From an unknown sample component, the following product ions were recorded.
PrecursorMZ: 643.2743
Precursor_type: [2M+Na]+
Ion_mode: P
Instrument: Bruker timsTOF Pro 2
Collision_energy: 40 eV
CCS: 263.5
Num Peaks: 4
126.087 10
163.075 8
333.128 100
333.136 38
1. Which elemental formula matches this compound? C17H18N4O2
2. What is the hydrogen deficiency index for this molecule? 11
3. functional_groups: amide; benzene ring; pyridine
4. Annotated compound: 4-propoxy-N-({[1,2,4]triazolo[4,3-a]pyridin-3-yl}methyl)benzamide
5. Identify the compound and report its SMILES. CCCOc1ccc(C(=O)NCc2nnc3ccccn23)cc1
